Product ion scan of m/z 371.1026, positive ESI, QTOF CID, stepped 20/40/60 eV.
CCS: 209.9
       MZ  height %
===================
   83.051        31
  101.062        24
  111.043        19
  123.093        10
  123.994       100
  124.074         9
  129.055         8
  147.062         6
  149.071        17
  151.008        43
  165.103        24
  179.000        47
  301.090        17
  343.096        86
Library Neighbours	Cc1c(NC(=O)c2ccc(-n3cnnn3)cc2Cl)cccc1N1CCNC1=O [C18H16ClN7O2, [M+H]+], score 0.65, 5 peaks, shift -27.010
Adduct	[M+H]+
Neutral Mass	370.0945
Formula	C17H15ClN6O2
Fragments	165.103 C9H13N2O+, 149.071 C8H9N2O+, 123.994 C6H3ClN+
Groups	amide, benzene ring, aryl chloride
Smiles	n1ncn(-c2ccc(C(=O)Nc3ccc(C)c(NC(C)=O)c3)c(Cl)c2)n1
